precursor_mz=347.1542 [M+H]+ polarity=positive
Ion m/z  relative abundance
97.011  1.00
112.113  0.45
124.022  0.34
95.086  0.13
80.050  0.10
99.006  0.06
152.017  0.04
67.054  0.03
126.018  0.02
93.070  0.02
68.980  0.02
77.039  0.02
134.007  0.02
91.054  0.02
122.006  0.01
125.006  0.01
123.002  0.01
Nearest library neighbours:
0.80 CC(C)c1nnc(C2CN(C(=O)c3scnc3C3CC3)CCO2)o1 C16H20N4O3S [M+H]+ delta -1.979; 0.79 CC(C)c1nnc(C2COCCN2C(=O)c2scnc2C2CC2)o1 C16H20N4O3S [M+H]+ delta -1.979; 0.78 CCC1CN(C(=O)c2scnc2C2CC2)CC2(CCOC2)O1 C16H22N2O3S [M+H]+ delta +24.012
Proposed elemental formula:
C17H22N4O2S
Q: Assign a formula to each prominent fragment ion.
124.022 C6H6NS+, 112.113 C7H14N+, 95.086 C7H11+, 80.050 C5H6N+, 67.054 C5H7+
Tentative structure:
CC(=O)NC1(c2noc(-c3scnc3C3CC3)n2)CCCCCC1
Give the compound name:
N-{1-[5-(4-cyclopropyl-1,3-thiazol-5-yl)-1,2,4-oxadiazol-3-yl]cycloheptyl}acetamide
Instrument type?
Bruker timsTOF Pro 2
Which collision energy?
60 eV
Collision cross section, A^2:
182.1
